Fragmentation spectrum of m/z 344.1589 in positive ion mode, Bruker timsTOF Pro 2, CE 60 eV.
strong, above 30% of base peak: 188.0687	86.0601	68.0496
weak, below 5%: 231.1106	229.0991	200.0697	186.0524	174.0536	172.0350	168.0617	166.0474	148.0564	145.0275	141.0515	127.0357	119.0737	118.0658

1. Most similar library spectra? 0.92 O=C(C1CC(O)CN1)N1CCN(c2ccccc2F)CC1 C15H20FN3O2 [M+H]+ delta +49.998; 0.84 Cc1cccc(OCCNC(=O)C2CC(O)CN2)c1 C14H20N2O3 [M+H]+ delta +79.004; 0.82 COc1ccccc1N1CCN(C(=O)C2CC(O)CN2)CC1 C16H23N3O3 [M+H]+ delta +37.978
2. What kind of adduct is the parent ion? [M+H]+
3. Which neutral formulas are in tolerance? C12H30N3O2PS2 (-0.2 ppm), C16H20F3N3O2 (+2.5 ppm), C12H27Cl2N5O2 (-7.5 ppm); 52 CHNOPSFCl formulas within 10 ppm
4. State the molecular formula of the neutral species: C16H20F3N3O2
5. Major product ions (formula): 231.1106 C11H14F3N2+; 188.0687 C9H9F3N+; 168.0617 C9H8F2N+; 86.0601 C4H8NO+; 68.0496 C4H6N+
6. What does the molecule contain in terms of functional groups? amide, alcohol, secondary amine, aniline nitrogen, benzene ring, piperazine, pyrrolidine
7. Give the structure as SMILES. O=C(C1CC(O)CN1)N1CCN(c2cccc(C(F)(F)F)c2)CC1
